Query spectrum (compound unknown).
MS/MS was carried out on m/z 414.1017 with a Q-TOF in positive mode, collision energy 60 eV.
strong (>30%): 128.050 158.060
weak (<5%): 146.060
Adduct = [M+H]+
Formula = C21H17ClFN3O3
Smiles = O=C(Cn1ccc2ccccc2c1=O)NC1CC(=O)N(c2ccc(Cl)c(F)c2)C1
